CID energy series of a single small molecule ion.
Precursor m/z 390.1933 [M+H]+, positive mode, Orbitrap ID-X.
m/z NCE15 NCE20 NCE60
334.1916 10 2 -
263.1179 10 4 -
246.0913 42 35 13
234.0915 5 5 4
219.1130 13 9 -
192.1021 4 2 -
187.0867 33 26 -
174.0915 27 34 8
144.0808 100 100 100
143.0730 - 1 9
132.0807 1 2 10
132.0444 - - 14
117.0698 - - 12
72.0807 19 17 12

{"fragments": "187.0867 C11H11N2O+, 144.0808 C10H10N+, 132.0807 C9H10N+, 72.0807 C4H10N+", "formula": "C22H23N5O2", "class": "Benzo-1,2,3-triazines", "smiles": "CC(C)C(C(=O)NCCc1c[nH]c2ccccc12)n1nnc2ccccc2c1=O", "name": "EiM07-17983"}
